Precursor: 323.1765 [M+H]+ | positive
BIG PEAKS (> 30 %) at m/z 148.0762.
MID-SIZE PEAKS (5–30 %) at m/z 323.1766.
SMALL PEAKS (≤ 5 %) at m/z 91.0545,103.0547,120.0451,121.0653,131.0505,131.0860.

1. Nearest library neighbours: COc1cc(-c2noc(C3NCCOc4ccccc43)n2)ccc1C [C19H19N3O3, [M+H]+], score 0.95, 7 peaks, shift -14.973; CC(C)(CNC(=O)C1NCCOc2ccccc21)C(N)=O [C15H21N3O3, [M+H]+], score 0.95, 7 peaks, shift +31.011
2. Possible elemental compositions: C13H22N8S (+1.3 ppm), C20H22N2O2 (+3.4 ppm), C10H20F2N8O2 (+4.6 ppm), C15H28FO4P (-5.3 ppm), C16H28ClFO3 (-5.8 ppm); 27 CHNOPSFCl formulas within 10 ppm
3. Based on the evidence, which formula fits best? C20H22N2O2
4. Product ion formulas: 148.0762 C9H10NO+, 131.0505 C9H7O+, 91.0545 C7H7+
5. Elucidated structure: O=C(C1NCCOc2ccccc21)N1CC(Cc2ccccc2)C1
6. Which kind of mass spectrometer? Bruker timsTOF Pro 2
7. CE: stepped 20/40/60 eV
8. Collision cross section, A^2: 174.5
